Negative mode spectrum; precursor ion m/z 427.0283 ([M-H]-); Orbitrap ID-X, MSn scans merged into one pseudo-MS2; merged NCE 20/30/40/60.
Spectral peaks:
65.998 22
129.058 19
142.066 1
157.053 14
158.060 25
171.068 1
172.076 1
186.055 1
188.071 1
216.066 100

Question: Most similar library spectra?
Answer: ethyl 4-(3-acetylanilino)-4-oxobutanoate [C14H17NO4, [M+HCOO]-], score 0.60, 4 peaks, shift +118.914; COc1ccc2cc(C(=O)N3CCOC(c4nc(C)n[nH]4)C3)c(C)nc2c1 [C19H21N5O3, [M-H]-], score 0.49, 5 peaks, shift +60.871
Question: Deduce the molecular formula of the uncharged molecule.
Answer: C20H17BrN2O4
Question: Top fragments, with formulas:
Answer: 216.066 C12H10NO3-, 158.060 C10H8NO-, 157.053 C10H7NO-, 129.058 C9H7N-
Question: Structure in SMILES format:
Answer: COC(=O)c1cc(OCC(=O)Nc2ccc(Br)cc2)c2cc(C)ccc2n1
